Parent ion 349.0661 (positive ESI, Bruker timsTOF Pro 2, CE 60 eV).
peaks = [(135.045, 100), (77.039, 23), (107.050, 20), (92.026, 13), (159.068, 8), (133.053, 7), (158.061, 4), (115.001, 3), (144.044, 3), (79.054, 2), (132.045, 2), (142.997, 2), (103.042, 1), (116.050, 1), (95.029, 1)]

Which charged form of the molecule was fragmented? [M+H]+. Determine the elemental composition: C16H13FN2O4S. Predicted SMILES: COc1ccc(-c2nc(CS(=O)(=O)c3ccc(F)cc3)no2)cc1. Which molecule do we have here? 3-[(4-fluorobenzenesulfonyl)methyl]-5-(4-methoxyphenyl)-1,2,4-oxadiazole.
